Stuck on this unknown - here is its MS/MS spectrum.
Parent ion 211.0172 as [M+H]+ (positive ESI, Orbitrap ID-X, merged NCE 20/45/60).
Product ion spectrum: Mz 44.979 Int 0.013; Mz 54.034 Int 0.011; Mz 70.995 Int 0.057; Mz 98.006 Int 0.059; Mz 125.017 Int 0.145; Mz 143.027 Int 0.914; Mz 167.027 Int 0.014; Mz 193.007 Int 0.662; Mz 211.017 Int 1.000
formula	C8H6N2O3S
smiles	Cc1csc2ncc(C(=O)O)c(=O)n12
